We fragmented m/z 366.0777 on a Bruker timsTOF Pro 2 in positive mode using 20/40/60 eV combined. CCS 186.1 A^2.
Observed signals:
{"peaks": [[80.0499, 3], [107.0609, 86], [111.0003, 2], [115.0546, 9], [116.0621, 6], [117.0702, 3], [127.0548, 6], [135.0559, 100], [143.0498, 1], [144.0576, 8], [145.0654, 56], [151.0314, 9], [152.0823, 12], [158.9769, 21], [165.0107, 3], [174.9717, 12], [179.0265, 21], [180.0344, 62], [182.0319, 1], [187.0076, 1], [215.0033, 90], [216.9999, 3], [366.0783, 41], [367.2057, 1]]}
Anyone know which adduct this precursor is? [M+H]+. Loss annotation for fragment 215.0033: C7H9N3O. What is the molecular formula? C17H17Cl2N3O2. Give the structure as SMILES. C1COc2c(ccc(Cl)c2Cl)C(NC(=O)CCc2ccncn2)C1.
